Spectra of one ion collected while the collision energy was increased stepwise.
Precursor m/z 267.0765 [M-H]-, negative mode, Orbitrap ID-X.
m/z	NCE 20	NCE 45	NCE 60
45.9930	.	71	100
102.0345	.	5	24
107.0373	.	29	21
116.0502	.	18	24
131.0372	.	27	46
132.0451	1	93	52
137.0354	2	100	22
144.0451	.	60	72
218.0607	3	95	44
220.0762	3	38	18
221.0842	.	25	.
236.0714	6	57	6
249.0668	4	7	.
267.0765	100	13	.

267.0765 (C15H11N2O3-) dominates at low energy and 45.9930 (NO2-) at high energy.
Annotate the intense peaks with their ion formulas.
236.0714 C15H10NO2-, 221.0842 C15H11NO-, 220.0762 C15H10NO-, 144.0451 C9H6NO-, 137.0354 C6H5N2O2-, 132.0451 C8H6NO-, 131.0372 C8H5NO-, 116.0502 C8H6N-
Composition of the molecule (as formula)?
C15H12N2O3
Proposed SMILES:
O=C(C=CNc1cccc([N+](=O)[O-])c1)c1ccccc1
